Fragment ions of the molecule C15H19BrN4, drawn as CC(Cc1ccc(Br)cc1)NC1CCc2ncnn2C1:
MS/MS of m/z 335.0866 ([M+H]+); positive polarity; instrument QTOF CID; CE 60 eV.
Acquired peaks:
89.0396 7
90.0469 9
91.0544 4
96.0569 11
117.0708 25
122.0728 6
168.9654 100
